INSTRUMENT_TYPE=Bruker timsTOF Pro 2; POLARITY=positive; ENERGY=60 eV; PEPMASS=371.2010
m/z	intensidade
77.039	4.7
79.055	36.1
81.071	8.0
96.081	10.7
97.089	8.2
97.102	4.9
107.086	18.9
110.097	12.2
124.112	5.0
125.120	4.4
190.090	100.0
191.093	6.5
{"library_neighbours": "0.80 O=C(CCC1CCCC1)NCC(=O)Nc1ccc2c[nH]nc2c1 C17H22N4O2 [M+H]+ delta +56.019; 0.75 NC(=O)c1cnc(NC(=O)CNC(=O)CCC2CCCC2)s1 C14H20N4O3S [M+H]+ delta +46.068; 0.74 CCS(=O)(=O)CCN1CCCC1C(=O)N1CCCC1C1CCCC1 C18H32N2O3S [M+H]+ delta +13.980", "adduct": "[M+H]+", "candidate_formulas": "C14H29F2N4O3P (-2.2 ppm), C18H30N2O4S (+3.0 ppm), C14H30N2O9 (-3.8 ppm), C19H23FN6O (+5.4 ppm), C15H28F2N2O6 (+5.9 ppm); 60 CHNOPSFCl formulas within 10 ppm", "formula": "C18H30N2O4S", "fragments": "190.090 C8H16NO2S+; 107.086 C8H11+; 79.055 C6H7+", "smiles": "O=C(CCC1CCCC1)NCC(=O)N1CCCC2(CCS(=O)(=O)C2)C1", "name": "3-cyclopentyl-N-(2-{2,2-dioxo-2lambda6-thia-7-azaspiro[4.5]decan-7-yl}-2-oxoethyl)propanamide"}
